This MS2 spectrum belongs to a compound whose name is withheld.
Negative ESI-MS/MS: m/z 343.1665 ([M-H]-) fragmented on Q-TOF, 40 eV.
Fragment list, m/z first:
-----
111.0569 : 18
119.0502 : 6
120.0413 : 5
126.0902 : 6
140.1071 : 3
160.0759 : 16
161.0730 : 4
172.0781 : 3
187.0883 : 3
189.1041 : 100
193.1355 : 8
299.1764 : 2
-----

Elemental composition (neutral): C19H24N2O4
Which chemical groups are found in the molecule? carboxylic acid, amide, benzene ring, pyrrolidine
Q: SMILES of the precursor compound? O=C(O)c1cccc(C(=O)NC2CCN(C(=O)C3CCCCC3)C2)c1
